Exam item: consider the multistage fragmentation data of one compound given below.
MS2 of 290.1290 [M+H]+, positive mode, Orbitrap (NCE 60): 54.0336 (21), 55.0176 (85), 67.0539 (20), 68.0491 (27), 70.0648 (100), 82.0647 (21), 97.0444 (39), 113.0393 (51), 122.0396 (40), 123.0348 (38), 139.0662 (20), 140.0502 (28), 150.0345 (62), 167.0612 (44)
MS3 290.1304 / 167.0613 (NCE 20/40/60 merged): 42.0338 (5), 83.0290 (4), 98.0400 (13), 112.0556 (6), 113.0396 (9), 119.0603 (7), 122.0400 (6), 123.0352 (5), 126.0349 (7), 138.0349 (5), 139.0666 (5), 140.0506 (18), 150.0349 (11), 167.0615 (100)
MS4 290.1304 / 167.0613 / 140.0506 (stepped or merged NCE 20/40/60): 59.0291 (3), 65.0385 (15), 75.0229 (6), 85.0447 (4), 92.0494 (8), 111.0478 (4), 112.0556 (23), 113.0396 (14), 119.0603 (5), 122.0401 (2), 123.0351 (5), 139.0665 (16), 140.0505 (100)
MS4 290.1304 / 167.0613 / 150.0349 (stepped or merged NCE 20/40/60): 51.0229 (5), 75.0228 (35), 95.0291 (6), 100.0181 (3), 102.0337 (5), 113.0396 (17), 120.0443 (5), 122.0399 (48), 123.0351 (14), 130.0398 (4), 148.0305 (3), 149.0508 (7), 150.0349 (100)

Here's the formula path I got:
C15H17FN3O2+, minus C7H9NO gives C8H8FN2O+, minus CHN gives C7H7FNO+
C15H17FN3O2+, minus C7H9NO gives C8H8FN2O+, minus H3N gives C8H5FNO+
Question: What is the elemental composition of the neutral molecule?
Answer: C15H16FN3O2
Question: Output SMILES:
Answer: Fc1ccc(OCc2noc(C3CC34CCNC4)n2)cc1
